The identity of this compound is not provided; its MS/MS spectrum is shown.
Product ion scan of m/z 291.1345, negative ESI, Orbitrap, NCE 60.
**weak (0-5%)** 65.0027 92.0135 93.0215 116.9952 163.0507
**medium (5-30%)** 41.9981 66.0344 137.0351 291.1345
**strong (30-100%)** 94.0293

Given [M-H]-, one obtains M = 291.1345 + 1.0073 = 292.1418 Da.
Entry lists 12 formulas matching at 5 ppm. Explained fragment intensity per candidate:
C9H21N6O3P +1.7 ppm, 97%
C15H20N2O4 -1.8 ppm, 99%
C8H17FN8O3 +3.5 ppm, 97%
Fragments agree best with C15H20N2O4, which has 7 rings plus double bonds and a -1.8 ppm error.
Working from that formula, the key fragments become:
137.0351 C6H5N2O2-, loss of C9H14O2
94.0293 C5H4NO-, loss of C10H15NO3
66.0344 C4H4N-, loss of C11H15NO4
41.9981 CNO-, loss of C14H19NO3; cyanate
Here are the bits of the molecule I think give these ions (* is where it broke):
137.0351 *NC(=O)c1cncc(O)c1
94.0293 *c1cncc(O)c1
Assigned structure O=C(NC1CCOC2(CCOCC2)C1)c1cncc(O)c1; molecular formula C15H20N2O4.
